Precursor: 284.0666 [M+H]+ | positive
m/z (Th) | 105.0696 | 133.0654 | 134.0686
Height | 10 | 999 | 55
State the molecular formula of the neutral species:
C12H11F2N3OS
Groups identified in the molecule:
benzene ring
Predicted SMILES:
FC(F)c1nnc(NCc2ccc3c(c2)CCO3)s1
Instrument:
Bruker timsTOF Pro 2
CE:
20 eV
CCS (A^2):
232.2
